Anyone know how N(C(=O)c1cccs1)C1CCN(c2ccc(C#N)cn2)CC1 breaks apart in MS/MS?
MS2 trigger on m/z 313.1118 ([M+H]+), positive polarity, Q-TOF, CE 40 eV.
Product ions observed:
82.9958:23 103.0299:43 110.9906:999 132.0564:499 158.0722:143 186.1029:91
Collision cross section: 176.4
